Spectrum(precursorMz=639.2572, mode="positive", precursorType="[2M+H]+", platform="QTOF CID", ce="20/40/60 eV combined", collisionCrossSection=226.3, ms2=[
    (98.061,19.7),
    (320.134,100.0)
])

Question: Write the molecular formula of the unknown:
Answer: C12H16F3N5O2
Question: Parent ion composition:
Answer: C24H33F6N10O4+
Question: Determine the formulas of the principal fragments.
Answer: 98.061 C5H8NO+
Question: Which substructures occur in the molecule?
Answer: amide, lactam, trifluoromethyl
Question: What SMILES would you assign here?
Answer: CN1C(=O)CCC1CC(=O)NCC(n1cncn1)C(F)(F)F
